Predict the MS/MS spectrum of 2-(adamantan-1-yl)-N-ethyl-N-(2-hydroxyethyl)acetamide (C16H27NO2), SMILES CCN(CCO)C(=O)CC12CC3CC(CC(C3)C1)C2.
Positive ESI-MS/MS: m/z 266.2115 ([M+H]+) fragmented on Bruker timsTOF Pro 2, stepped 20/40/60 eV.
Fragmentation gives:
Abundant (> 30 %): m/z 266.2120 [C16H28NO2+]	135.1174 [C10H15+]	90.0914 [C4H12NO+]
Less abundant (5–30 %): m/z 107.0857 [C8H11+]	93.0700 [C7H9+]	79.0543 [C6H7+]	77.0386	72.0810 [C4H10N+]
